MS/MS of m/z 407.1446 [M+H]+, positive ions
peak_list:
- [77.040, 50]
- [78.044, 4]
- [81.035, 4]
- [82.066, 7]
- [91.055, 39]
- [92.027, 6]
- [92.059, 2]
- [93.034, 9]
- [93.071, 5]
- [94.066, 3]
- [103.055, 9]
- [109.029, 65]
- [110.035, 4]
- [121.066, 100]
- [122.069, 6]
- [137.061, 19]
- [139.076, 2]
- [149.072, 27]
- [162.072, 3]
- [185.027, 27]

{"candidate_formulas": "C20H23FN2O4S (+2.6 ppm), C13H24F2N2O10 (-6.3 ppm), C13H20F2N8O3S (+6.4 ppm), C15H32ClO6PS (+6.8 ppm), C15H32FO5PS2 (-9.7 ppm); 175 CHNOPSFCl formulas within 10 ppm", "formula": "C20H23FN2O4S", "fragments": "162.072 C10H9FN+, 82.066 C5H8N+", "groups": "amide, sulfonamide, benzene ring, piperidine, aryl fluoride", "smiles": "CCOc1ccc(S(=O)(=O)N2CCC(C(=O)Nc3ccc(F)cc3)CC2)cc1", "instrument": "Bruker timsTOF Pro 2", "collision_energy": "60 eV", "ccs": "196.6"}
